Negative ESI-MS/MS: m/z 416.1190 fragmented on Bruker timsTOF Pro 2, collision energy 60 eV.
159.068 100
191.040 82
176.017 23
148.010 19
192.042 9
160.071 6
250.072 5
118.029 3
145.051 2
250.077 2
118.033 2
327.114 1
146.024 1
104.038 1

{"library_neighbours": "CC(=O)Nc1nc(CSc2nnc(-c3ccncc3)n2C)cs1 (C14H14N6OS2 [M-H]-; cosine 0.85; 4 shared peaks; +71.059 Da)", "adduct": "[M-H]-", "neutral_mass": "417.1259", "formula": "C22H19N5O2S", "fragments": "191.040 C8H7N4S-, 159.068 C8H7N4-, 118.029 C7H4NO-", "groups": "amide, thioether, benzene ring, pyridine", "smiles": "Cn1c(SCC(=O)Nc2ccc(Oc3ccccc3)cc2)nnc1-c1ccncc1"}
